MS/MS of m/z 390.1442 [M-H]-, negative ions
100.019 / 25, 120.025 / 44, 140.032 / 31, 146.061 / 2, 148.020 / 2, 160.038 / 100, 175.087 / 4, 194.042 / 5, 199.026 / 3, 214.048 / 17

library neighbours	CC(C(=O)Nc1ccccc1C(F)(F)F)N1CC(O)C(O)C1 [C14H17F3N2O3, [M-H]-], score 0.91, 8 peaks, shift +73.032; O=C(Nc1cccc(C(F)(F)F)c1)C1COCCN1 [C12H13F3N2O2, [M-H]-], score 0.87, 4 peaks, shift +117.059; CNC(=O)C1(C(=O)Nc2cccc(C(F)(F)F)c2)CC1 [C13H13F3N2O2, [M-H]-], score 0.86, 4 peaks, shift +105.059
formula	C20H20F3N3O2
fragments	214.048 C10H7F3NO-, 194.042 C10H6F2NO-, 175.087 C10H11N2O-, 160.038 C7H5F3N-, 140.032 C7H4F2N-, 120.025 C7H3FN-, 100.019 C7H2N-
rdbe	11
groups	amide; lactam; aniline nitrogen; benzene ring; trifluoromethyl
smiles	CC(Nc1ccc(N2CCCC2=O)cc1)C(=O)Nc1ccccc1C(F)(F)F
instrument	Bruker timsTOF Pro 2
collision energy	60 eV
ccs	198.0
